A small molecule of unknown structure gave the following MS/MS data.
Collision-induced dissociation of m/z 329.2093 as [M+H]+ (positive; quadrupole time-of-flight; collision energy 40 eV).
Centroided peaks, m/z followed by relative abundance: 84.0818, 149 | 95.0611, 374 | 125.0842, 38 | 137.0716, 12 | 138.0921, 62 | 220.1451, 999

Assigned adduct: [M+H]+. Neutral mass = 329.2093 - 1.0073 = 328.2020 Da.
25 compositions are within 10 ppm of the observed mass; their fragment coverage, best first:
C14H25FN6O2 -0.8 ppm, 100%
C15H29N4O2P -2.4 ppm, 100%
C17H24N6O +2.6 ppm, 100%
C16H28N2O5 +6.7 ppm, 100%
Candidates C17H24N6O and C16H28N2O5 explain the spectrum equally; C17H24N6O is correct (+2.6 ppm, RDBE 9).
How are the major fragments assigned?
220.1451 C12H18N3O+, loss of C5H7N3
138.0921 C8H12NO+, loss of C9H13N5
95.0611 C5H7N2+, loss of C12H18N4O
84.0818 C5H10N+, loss of C12H15N5O
Parts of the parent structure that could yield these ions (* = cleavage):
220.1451 *CC1CCCN1C(=O)CCc1ccnn1C
138.0921 *CCC(=O)N1CCCC1C*
95.0611 *Cc1ccnn1C
84.0818 *CC1CCCN1*
All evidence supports C17H24N6O with the connectivity Cn1nccc1CCC(=O)N1CCCC1Cn1cc(C2CC2)nn1.
